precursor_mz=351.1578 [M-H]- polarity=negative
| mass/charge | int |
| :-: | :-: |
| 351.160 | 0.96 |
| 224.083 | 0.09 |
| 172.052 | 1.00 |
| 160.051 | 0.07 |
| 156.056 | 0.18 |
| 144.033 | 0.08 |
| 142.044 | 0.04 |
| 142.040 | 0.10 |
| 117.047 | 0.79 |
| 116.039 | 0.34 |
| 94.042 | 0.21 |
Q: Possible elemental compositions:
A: C18H20N6O2 (+0.9 ppm), C15H30ClN2O3P (-9.0 ppm), C16H30Cl2N2O2 (-9.5 ppm); 58 CHNOPSFCl formulas within 10 ppm
Q: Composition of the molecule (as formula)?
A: C18H20N6O2
Q: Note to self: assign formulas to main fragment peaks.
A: 224.083 C13H10N3O-; 172.052 C9H6N3O-; 160.051 C8H6N3O-; 156.056 C9H6N3-; 117.047 C7H5N2-; 116.039 C7H4N2-; 94.042 C4H4N3-
Q: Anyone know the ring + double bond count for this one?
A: 12
Q: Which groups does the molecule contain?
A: amide, methoxy, benzene ring, pyrrolidine, pyrazole, pyrimidine
Q: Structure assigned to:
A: N-{[(2R,4R)-4-methoxy-1-(pyrimidin-4-yl)pyrrolidin-2-yl]methyl}-1H-indazole-5-carboxamide
Q: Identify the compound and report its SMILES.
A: COC1CC(CNC(=O)c2ccc3[nH]ncc3c2)N(c2ccncn2)C1
Q: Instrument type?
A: Bruker timsTOF Pro 2
Q: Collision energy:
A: 40 eV
Q: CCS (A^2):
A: 196.2
